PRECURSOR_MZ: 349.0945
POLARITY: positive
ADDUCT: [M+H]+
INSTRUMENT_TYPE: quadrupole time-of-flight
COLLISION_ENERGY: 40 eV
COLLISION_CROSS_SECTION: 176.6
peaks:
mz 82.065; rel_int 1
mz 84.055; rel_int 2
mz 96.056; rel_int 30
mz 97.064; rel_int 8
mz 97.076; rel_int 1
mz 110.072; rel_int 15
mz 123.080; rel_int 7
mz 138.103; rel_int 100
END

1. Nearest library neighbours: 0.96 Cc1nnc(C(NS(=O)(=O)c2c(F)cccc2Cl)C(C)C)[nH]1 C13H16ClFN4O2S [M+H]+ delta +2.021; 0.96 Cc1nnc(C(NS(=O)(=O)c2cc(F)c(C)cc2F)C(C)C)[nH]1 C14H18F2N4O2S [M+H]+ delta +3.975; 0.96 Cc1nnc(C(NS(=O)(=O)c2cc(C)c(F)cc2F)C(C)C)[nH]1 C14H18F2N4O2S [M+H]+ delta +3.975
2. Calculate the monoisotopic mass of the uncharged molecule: 348.0868
3. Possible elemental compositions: C15H13FN4O5 (+0.6 ppm), C13H15F3N4O2S (+1.3 ppm), C10H14ClFN8O3 (+3.1 ppm), C13H12F4N4O3 (+7.7 ppm), C13H20F4O2S2 (+9.0 ppm); 110 CHNOPSFCl formulas within 10 ppm
4. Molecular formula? C13H15F3N4O2S
5. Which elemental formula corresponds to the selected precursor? C13H16F3N4O2S+
6. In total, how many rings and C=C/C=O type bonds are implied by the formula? 7
7. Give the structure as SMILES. Cc1nnc(C(NS(=O)(=O)c2cc(F)c(F)c(F)c2)C(C)C)[nH]1
